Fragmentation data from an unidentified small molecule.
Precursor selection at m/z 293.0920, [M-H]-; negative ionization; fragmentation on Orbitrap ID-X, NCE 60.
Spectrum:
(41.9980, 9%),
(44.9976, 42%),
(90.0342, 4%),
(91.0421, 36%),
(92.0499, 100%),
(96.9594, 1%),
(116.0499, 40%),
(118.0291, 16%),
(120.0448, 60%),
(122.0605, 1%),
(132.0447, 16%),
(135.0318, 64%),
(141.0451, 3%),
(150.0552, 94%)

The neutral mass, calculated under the [M-H]- assumption, is 293.0920 + 1.0073 = 294.0993 Da.
How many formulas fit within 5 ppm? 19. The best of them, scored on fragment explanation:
C11H15N6O2P -0.5 ppm, 100%
C12H14F4N2O2 +0.5 ppm, 99%
C10H11FN8O2 +1.3 ppm, 100%
C17H14N2O3 -4.0 ppm, 100%
C8H16FN6O3P -4.3 ppm, 100%
Candidate C17H14N2O3 preferred (-4.0 ppm, RDBE 12); candidates such as C11H15N6O2P achieve the same coverage only with more heteroatom kinds.
How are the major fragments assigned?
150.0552 C8H8NO2-, loss of C9H5NO
135.0318 C7H5NO2-, loss of C10H8NO
132.0447 C8H6NO-, loss of C9H7NO2
120.0448 C7H6NO-, loss of C10H7NO2
118.0291 C7H4NO-, loss of C10H9NO2
116.0499 C8H6N-, loss of C9H7NO3
92.0499 C6H6N-, loss of C11H7NO3
91.0421 C6H5N-, loss of C11H8NO3
44.9976 CHO2-, loss of C16H12N2O
Compound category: Benzenoids / Benzene and substituted derivatives
The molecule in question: Cephalandole B (C17H14N2O3), SMILES C(=O)(Nc1ccccc1C(=O)OC)c1c[nH]c2ccccc12.
